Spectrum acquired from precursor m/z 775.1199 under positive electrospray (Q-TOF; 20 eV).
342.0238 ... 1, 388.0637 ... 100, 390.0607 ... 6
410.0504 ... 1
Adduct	[2M+H]+
Neutral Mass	387.0559
Formula	C14H17N3O6S2
